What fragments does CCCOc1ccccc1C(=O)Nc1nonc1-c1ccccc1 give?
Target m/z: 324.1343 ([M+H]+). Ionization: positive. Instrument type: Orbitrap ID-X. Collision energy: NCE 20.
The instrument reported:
# Tall (30-100%)
163.075 [C10H11O2+]
# Medium (5-30%)
107.049 [C7H7O+],119.049 [C8H7O+],121.028 [C7H5O2+],135.080 [C9H11O+]
# Short (0-5%)
133.065 [C9H9O+],145.065 [C10H9O+]
